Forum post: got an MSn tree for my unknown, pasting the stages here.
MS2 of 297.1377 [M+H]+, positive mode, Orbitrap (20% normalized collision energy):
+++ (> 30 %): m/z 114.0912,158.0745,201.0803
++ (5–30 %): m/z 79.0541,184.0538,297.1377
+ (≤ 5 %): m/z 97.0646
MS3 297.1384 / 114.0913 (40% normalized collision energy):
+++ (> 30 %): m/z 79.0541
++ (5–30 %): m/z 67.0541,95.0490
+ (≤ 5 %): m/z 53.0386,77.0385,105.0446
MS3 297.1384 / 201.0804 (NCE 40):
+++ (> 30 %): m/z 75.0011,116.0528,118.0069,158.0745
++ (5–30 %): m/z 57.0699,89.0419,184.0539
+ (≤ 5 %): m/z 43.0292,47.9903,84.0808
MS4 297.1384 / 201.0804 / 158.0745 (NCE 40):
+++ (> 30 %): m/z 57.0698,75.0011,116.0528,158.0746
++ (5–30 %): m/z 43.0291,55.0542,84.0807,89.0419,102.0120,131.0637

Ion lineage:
C13H21N4O2S+, minus C7H9N3OS gives C6H12NO+
C13H21N4O2S+, minus C6H8O gives C7H13N4OS+, minus CHNO gives C6H12N3S+
Candidate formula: C13H20N4O2S
Translate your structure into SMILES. CC(C)(C)c1nsc(NC(=O)NC2C=CC(CO)C2)n1
